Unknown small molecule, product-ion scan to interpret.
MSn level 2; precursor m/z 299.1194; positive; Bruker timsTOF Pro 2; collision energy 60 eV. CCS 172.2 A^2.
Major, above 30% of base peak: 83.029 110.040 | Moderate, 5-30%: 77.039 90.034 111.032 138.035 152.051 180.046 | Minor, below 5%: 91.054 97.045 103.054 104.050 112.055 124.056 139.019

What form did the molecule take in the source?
[M+H-CH3OH]+
Deduce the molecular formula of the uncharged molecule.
C18H19FN2O3
Compound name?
5-acetamido-2-fluoro-N-[3-(1-methoxyethyl)phenyl]benzamide
Translate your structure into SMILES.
COC(C)c1cccc(NC(=O)c2cc(NC(C)=O)ccc2F)c1
